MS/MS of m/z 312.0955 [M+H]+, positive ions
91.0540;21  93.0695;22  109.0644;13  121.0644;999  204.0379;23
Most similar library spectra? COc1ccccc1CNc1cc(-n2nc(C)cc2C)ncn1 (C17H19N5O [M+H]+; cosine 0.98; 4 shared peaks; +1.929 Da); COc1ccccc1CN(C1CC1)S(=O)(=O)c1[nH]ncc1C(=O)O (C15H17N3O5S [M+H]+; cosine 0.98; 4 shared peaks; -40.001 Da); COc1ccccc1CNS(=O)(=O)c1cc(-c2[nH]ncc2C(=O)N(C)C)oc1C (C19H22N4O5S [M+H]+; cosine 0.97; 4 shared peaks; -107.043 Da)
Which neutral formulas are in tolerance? C14H12F3N3O2 (+0.2 ppm), C15H16F2NO2P (-1.4 ppm), C10H22N3O2PS2 (-2.8 ppm), C11H14ClN7O2 (-4.9 ppm); 26 CHNOPSFCl formulas within 5 ppm
Determine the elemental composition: C14H12F3N3O2
Translate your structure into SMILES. COc1ccccc1CNC(=O)c1nccc(C(F)(F)F)n1
Compound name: N-[(2-methoxyphenyl)methyl]-4-(trifluoromethyl)pyrimidine-2-carboxamide
Instrument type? Orbitrap ID-X
CE: NCE 20%
